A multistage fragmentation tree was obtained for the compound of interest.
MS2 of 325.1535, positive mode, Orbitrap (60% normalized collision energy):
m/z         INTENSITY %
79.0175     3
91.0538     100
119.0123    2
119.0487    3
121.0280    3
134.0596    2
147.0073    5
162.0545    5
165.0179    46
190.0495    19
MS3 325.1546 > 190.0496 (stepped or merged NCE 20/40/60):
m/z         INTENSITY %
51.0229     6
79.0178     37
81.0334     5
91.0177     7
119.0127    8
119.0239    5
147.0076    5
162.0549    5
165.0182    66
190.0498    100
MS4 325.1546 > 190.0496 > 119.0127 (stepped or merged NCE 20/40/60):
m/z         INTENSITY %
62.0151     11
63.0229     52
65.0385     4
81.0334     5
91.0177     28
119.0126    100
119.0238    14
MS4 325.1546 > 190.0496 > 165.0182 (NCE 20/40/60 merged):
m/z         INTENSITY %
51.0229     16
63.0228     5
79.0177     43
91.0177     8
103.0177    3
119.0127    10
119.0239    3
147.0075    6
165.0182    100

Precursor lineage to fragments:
C19H21N2O3+ -(C9H13N)-> C10H8NO3+ -(C3H5NO)-> C7H3O2+
1. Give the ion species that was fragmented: [M+H]+
2. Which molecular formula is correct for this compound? C19H20N2O3
3. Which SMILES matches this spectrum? CC(CNC(=O)c1ccc2c(c1)C(=O)NCCO2)c1ccccc1
